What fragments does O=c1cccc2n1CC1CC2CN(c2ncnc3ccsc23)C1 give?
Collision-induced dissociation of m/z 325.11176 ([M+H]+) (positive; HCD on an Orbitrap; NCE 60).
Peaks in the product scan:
- Dominant (above 30% of base peak): 178.04324, 160.07552
- Intermediate (5-30%): 325.11165, 132.08062, 44.04944, 166.04325, 164.02757, 142.06504
- Minor (below 5%): 135.00109, 117.05709, 151.03226, 174.09129
